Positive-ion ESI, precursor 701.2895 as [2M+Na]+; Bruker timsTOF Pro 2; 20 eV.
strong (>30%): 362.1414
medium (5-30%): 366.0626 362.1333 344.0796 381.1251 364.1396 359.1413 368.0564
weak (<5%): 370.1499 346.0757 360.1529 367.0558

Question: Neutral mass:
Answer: 339.1504
Question: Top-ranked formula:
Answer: C17H25NO4S
